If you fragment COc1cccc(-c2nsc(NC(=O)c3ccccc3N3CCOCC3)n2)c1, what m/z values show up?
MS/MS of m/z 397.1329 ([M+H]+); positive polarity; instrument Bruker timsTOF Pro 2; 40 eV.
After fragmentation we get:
mz 91.0550 intensity 0.05; mz 105.0342 intensity 0.22; mz 115.0549 intensity 0.05; mz 117.0579 intensity 0.06; mz 117.0708 intensity 0.08; mz 118.0656 intensity 0.07; mz 132.0816 intensity 0.24; mz 144.0815 intensity 1.00; mz 146.0608 intensity 0.27; mz 160.0766 intensity 0.50; mz 172.0767 intensity 0.15; mz 190.0871 intensity 0.76
